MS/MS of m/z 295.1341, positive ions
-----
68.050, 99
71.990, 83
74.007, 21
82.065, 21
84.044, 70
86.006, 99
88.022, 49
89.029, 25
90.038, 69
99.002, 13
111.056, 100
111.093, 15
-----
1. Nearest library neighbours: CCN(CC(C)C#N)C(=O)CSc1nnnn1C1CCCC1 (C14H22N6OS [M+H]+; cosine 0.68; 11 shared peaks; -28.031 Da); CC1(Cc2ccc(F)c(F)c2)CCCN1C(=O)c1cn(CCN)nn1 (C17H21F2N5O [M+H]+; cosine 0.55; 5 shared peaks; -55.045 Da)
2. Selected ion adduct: [M+H]+
3. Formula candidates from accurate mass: C12H18N6OS (+1.8 ppm), C11H19F5O3 (+4.7 ppm), C14H19ClN4O (+7.1 ppm); 30 CHNOPSFCl formulas within 10 ppm
4. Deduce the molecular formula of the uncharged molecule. C12H18N6OS
5. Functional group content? amide; nitrile; thioether
6. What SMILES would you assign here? CCN(CC(C)C#N)C(=O)CSc1nnnn1C1CC1
7. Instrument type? Bruker timsTOF Pro 2
8. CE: 60 eV
9. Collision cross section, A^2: 160.5
